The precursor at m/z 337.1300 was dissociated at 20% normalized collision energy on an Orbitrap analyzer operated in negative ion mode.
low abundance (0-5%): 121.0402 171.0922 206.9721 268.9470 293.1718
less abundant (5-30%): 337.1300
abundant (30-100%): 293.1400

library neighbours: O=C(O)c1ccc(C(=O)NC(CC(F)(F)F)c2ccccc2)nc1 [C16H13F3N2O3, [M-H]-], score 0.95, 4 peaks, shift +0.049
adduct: [M-H]-
candidate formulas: C18H26O2S2 (-0.4 ppm), C18H18N4O3 (-1.8 ppm), C17H26Cl2F2 (-2.0 ppm), C8H19ClF4N8 (+4.6 ppm); 29 CHNOPSFCl formulas within 5 ppm
formula: C18H18N4O3
fragments: 293.1400 C17H17N4O-, 171.0922 C11H11N2-, 121.0402 C6H5N2O-
groups: carboxylic acid; amide; benzene ring; pyridine; imidazole
smiles: CC(C)C(NC(=O)c1ccc(C(=O)O)cn1)c1nc2ccccc2[nH]1
